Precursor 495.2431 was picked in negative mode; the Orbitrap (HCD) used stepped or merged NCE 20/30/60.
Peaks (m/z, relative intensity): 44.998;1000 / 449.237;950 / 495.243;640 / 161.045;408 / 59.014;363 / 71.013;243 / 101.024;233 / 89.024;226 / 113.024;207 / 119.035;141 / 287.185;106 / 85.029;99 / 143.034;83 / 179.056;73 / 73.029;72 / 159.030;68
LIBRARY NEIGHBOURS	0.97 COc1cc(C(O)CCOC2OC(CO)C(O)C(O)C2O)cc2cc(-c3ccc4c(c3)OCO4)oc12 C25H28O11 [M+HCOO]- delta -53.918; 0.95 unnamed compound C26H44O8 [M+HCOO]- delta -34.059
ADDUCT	[M+HCOO]-
FORMULA	C21H38O10
FRAGMENTS	449.237 C21H37O10-, 161.045 C6H9O5-, 71.013 C3H3O2-, 59.014 C2H3O2-, 44.998 CHO2-
NP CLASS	Terpenoids; Sesquiterpenoids; Guaiane sesquiterpenoids
GROUPS	alcohol, glycoside
SMILES	CC(C)(OC1OC(CO)C(O)C(O)C1O)C1CCC(O)(CO)C2CC(O)C(C)(O)C2C1
NAME	Atractyloside B
REPORTED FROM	Atractylodes lancea, Atractylodes japonica, Atractylodes macrocephala
